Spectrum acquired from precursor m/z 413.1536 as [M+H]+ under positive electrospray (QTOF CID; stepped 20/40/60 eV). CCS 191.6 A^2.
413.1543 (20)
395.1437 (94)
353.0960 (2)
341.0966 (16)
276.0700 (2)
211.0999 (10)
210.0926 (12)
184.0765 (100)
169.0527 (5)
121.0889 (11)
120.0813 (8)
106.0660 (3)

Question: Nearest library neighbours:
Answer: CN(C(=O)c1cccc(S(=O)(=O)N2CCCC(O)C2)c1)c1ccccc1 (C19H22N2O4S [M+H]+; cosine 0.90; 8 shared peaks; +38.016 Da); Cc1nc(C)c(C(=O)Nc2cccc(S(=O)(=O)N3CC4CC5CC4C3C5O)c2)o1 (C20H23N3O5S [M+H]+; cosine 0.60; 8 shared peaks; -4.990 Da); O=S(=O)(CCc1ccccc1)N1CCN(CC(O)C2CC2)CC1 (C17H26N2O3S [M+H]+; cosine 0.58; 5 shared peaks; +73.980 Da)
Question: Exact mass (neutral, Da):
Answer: 412.1457
Question: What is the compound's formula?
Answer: C22H24N2O4S
Question: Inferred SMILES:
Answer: CN(C(=O)c1cccc(S(=O)(=O)N2CC3CC4CC3C2C4O)c1)c1ccccc1
Question: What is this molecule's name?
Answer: 3-({2-hydroxy-4-azatricyclo[4.2.1.0,3,7]nonan-4-yl}sulfonyl)-N-methyl-N-phenylbenzamide
